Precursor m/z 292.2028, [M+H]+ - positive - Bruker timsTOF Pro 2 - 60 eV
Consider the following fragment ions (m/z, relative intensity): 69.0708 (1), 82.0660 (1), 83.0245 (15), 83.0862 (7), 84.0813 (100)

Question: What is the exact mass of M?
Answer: 291.1947
Question: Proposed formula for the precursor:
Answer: C16H26N3O2+
Question: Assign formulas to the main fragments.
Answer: 84.0813 C5H10N+; 83.0862 C6H11+; 83.0245 C3H3N2O+
Question: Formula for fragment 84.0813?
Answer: C5H10N+
Question: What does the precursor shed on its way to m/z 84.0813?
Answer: C11H16N2O2
Question: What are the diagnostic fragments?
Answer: 84.0813 = tetrahydropyridinium (piperidine type)
Question: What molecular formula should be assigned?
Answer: C16H25N3O2
Question: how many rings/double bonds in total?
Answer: 6
Question: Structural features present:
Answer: amide, piperidine
Question: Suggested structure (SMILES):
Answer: Cc1noc(C2CCCCN2C(=O)CC(C)(C)C2CC2)n1
